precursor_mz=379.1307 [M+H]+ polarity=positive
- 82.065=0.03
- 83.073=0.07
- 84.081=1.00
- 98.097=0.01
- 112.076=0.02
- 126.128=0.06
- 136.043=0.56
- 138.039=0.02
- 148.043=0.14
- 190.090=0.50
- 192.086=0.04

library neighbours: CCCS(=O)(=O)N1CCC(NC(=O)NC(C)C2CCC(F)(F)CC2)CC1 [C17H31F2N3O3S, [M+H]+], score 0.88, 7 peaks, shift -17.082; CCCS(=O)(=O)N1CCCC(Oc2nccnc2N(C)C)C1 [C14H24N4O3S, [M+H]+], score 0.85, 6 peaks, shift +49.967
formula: C16H21F3N2O3S
smiles: CCCS(=O)(=O)N1CCCC(C(=O)Nc2cccc(C(F)(F)F)c2)C1
instrument: Bruker timsTOF Pro 2
collision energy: 40 eV
ccs: 184.9
